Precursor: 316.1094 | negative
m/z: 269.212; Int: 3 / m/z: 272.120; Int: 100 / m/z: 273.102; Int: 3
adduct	[M-H]-
neutral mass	317.1176
formula	C16H16FN3O3
fragments	272.120 C15H15FN3O-
neutral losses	CO2 (carbon dioxide) to 272.120
smiles	O=C(O)Cc1ccc(NC(=O)c2cnn3c2CCCC3)cc1F
instrument	Bruker timsTOF Pro 2
collision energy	20 eV
ccs	241.7
